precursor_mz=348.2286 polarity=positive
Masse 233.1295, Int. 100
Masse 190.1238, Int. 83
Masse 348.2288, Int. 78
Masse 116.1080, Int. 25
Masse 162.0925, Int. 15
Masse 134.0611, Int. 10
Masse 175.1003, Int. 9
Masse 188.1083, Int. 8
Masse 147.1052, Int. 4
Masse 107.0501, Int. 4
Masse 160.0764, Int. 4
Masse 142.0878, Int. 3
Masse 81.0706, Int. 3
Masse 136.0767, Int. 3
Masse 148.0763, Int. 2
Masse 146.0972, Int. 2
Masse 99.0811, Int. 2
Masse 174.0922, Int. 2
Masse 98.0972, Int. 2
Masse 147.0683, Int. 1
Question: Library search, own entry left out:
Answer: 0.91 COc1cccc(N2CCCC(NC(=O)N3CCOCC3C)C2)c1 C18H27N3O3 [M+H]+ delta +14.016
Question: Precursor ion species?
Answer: [M+H]+
Question: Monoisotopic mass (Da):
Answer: 347.2209
Question: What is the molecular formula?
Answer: C19H29N3O3
Question: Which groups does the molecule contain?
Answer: alcohol, methoxy, aniline nitrogen, urea, benzene ring, piperidine, pyrrolidine
Question: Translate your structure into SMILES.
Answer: COc1cccc(N2CCCC(NC(=O)N3CCC(C)C3CO)C2)c1
Question: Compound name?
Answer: 2-(hydroxymethyl)-N-[1-(3-methoxyphenyl)piperidin-3-yl]-3-methylpyrrolidine-1-carboxamide
Question: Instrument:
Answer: Bruker timsTOF Pro 2
Question: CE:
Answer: stepped 20/40/60 eV
Question: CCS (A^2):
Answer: 187.3
